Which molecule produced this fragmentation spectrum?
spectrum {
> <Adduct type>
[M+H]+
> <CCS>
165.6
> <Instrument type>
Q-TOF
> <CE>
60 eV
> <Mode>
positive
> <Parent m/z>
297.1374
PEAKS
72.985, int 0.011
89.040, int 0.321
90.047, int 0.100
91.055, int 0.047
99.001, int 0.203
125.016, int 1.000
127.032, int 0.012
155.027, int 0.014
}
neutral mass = 296.1292
formula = C15H21ClN2O2
smiles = COc1cccc(Cl)c1CNC1CCN(C(C)=O)CC1
